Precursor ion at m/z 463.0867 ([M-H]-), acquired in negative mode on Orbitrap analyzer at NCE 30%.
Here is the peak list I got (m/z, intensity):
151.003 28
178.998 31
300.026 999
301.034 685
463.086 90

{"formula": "C21H20O12", "smiles": "O=c1c(OC2OC(CO)C(O)C(O)C2O)c(-c2ccc(O)c(O)c2)oc2cc(O)cc(O)c12", "reported_from": "Hypericum perforatum, Malus pumila, Malus domestica and others"}
